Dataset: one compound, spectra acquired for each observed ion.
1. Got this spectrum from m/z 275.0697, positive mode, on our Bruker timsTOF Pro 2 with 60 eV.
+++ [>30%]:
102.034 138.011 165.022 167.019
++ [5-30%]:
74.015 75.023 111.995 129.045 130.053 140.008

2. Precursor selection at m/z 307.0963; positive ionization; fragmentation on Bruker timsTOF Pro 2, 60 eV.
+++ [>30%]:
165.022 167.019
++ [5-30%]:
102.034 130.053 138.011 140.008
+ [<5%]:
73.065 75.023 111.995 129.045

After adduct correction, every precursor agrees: 306.0886 from 275.0697 as [M+H-CH3OH]+; 306.0890 from 307.0963 as [M+H]+.
formula	C14H15ClN4O2
fragments	from the [M+H-CH3OH]+ precursor, 165.022 C8H6ClN2+, 130.053 C8H6N2+, 129.045 C8H5N2+, 102.034 C7H4N+
smiles	COC(C)(C)c1noc(Cc2c[nH]c3nccc(Cl)c23)n1
name	5-({4-chloro-1H-pyrrolo[2,3-b]pyridin-3-yl}methyl)-3-(2-methoxypropan-2-yl)-1,2,4-oxadiazole
